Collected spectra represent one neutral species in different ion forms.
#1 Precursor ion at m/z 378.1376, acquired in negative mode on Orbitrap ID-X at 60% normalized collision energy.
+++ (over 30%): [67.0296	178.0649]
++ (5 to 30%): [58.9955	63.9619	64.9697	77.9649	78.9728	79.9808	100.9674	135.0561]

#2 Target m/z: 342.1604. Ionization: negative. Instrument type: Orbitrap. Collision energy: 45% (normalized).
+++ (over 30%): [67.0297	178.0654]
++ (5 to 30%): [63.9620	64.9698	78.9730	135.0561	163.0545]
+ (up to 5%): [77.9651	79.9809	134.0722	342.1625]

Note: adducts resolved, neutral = 343.1682 from 378.1376 as [M+Cl]-; 343.1677 from 342.1604 as [M-H]-.
1. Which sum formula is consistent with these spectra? C14H25N5O3S
2. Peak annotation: from the [M+Cl]- precursor, 178.0649 C5H12N3O2S-; 135.0561 C7H7N2O-; 67.0296 C3H3N2-; 64.9697 HO2S-; 63.9619 O2S-
3. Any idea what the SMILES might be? CN1CCN(S(=O)(=O)NC2CC(Cn3cccn3)CC2O)CC1
